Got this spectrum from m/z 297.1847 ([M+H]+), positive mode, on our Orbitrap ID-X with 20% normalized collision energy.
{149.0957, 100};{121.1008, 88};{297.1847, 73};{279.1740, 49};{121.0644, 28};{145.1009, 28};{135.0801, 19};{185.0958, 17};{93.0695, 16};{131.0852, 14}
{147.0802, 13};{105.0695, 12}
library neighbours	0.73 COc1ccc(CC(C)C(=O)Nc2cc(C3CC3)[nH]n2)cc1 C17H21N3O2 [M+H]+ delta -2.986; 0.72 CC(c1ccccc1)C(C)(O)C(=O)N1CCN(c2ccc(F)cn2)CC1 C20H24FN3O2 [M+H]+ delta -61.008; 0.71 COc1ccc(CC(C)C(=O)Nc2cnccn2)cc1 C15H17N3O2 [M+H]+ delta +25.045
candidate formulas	C20H24O2 (-0.7 ppm), C15H24F4O (+3.7 ppm), C14H30Cl2N2 (-4.0 ppm); 12 CHNOPSFCl formulas within 5 ppm
formula	C20H24O2
precursor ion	C20H25O2+
fragments	279.1740 C20H23O+; 149.0957 C10H13O+; 145.1009 C11H13+; 121.1008 C9H13+; 121.0644 C8H9O+
name	Exemestane
smiles	C=C1CC2C(CCC3(C)C(=O)CCC23)C2(C)C=CC(=O)C=C12
